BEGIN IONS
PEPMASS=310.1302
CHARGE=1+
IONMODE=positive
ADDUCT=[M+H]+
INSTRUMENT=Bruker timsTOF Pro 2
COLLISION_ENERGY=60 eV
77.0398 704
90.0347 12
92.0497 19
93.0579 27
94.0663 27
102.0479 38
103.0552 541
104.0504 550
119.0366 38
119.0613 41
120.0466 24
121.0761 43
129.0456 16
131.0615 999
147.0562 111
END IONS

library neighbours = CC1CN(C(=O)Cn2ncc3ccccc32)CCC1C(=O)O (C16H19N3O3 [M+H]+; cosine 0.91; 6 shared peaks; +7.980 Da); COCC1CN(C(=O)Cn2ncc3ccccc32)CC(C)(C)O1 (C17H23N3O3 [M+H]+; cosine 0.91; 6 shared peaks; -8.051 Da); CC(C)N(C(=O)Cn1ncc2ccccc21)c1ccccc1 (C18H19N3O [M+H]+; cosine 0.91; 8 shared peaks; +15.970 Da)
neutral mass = 309.1226
candidate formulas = C16H15N5O2 (+1.1 ppm), C8H16F5N5O2 (+1.6 ppm), C12H20FNO7 (+1.8 ppm), C11H21FN3O4P (-7.9 ppm), C13H19N5O2S (-9.8 ppm); 32 CHNOPSFCl formulas within 10 ppm
formula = C16H15N5O2
precursor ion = C16H16N5O2+
name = N-[3-(carbamoylamino)phenyl]-2-(1H-indazol-1-yl)acetamide
smiles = c12ccccc1cnn2CC(=O)Nc1cccc(NC(N)=O)c1
